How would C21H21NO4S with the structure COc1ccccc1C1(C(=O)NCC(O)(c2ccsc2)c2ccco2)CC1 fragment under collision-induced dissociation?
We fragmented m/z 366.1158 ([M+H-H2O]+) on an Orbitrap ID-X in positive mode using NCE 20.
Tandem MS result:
MZ <- c(91.0540, 119.0853, 147.0802, 175.0752, 366.1147)
height <- c(7, 3, 100, 54, 14)
